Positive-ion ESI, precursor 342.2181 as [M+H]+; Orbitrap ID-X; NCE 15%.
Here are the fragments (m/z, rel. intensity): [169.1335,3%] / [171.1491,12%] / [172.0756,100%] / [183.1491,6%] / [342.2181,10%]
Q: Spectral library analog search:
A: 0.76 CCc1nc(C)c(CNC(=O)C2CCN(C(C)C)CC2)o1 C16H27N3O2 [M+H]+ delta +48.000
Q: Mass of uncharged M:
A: 341.2103
Q: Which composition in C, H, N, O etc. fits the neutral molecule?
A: C20H27N3O2
Q: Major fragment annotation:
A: 183.1491 C10H19N2O+, 172.0756 C11H10NO+, 171.1491 C9H19N2O+, 169.1335 C9H17N2O+
Q: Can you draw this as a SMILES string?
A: Cc1nc(-c2ccccc2)oc1CN1CCN(CC2CCCO2)CC1
